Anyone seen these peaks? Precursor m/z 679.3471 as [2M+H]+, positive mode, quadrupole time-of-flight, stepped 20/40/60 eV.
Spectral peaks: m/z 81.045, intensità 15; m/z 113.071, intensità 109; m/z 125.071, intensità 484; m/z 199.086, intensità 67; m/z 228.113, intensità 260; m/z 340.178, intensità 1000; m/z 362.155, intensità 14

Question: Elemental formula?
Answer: C18H21N5O2
Question: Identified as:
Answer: 4-(3,5-dimethyl-1H-pyrazol-1-yl)-N-{[1-(2-hydroxyethyl)-1H-pyrazol-4-yl]methyl}benzamide
Question: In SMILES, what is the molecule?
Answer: Cc1cc(C)n(-c2ccc(C(=O)NCc3cnn(CCO)c3)cc2)n1
